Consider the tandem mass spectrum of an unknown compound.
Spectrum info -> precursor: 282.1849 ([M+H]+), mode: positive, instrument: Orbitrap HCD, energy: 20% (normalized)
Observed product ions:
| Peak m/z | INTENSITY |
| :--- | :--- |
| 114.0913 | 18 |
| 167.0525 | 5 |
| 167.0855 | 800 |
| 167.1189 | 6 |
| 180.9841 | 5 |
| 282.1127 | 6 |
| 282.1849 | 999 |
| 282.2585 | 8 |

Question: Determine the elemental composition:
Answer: C19H23NO
Question: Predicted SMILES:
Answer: C1CC(OC(c2ccccc2)c2ccccc2)CCN1C
Question: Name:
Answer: diphenylpyraline
